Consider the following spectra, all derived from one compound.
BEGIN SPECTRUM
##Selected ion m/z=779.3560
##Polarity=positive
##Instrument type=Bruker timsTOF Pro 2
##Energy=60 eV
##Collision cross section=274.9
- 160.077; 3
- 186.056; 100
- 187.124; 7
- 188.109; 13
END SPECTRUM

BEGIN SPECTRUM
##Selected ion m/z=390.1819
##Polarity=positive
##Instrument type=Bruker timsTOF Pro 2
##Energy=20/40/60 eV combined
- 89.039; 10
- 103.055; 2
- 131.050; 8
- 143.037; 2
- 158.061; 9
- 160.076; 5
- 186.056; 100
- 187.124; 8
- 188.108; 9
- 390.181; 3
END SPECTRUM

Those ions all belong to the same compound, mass 389.1744 from 779.3560 as [2M+H]+, 389.1746 from 390.1819 as [M+H]+.
Question: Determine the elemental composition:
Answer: C23H23N3O3
Question: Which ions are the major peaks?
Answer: from the [2M+H]+ precursor, 188.109 C12H14NO+; 187.124 C12H15N2+; 186.056 C11H8NO2+; 160.077 C10H10NO+
Question: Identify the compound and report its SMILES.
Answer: Cn1cc(C(=O)NC(CN2CCCC2=O)c2ccccc2)c2ccccc2c1=O
